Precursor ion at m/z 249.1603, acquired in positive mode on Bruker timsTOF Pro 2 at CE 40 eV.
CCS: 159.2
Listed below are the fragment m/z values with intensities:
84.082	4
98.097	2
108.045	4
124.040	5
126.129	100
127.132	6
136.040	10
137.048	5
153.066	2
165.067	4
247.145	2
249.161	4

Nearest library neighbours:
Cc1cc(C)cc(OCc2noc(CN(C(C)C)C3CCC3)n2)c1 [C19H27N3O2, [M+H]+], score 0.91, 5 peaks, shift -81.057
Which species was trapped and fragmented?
[M+H]+
Monoisotopic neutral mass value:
248.1525
Proposed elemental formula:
C14H20N2O2
Assign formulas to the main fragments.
137.048 C7H7NO2+; 136.040 C7H6NO2+; 126.129 C8H16N+; 124.040 C6H6NO2+; 84.082 C5H10N+
Hydrogen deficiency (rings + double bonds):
6
Give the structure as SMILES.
CC1CCCCN(Cc2ccc(C(=O)O)cn2)C1
Record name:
6-[(3-methylazepan-1-yl)methyl]pyridine-3-carboxylic acid
